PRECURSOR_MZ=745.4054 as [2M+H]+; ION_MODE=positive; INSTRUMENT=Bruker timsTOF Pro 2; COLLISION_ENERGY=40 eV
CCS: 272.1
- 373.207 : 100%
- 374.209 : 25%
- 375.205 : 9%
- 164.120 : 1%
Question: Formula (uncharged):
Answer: C20H28N4OS
Question: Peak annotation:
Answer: 373.207 C20H29N4OS+
Question: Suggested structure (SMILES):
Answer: O=C(NCCc1nnc2n1CCCCC2)c1cc2c(s1)CCCCCC2
